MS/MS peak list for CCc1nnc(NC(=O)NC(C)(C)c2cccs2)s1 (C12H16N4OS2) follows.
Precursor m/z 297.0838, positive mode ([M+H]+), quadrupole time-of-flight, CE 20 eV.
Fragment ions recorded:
LARGE (> 30 %) | 130.0443 [C4H8N3S+] 173.0502 [C5H9N4OS+]
MEDIUM (5–30 %) | 125.0429 [C7H9S+] 156.0236 [C5H6N3OS+] 297.0847 [C12H17N4OS2+]
Collision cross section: 167.0
